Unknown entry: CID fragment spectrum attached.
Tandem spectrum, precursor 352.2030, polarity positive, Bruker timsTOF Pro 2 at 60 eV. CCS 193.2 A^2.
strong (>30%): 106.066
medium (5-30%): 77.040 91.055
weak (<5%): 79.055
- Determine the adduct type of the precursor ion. [M+H]+
- State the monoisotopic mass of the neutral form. 351.1947
- What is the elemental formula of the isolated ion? C21H26N3O2+
- Which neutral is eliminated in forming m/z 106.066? C14H18N2O2
- Anything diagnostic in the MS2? 91.055 = benzyl/tropylium; 77.040 = phenyl
- Elemental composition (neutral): C21H25N3O2
- double_bond_equivalents: 11
- What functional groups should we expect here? amide, tertiary amine, benzene ring, pyrrolidine
- Identify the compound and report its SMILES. O=C(Cc1ccccc1)NCC(=O)Nc1ccc(CN2CCCC2)cc1
